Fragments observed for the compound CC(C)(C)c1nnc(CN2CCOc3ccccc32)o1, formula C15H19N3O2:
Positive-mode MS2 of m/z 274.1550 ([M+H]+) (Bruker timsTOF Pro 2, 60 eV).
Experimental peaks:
M/Z                  RelativeIntensity
77.040               21
91.055               7
92.051               10
93.034               33
103.055              8
120.045              100
133.053              10
148.076              74
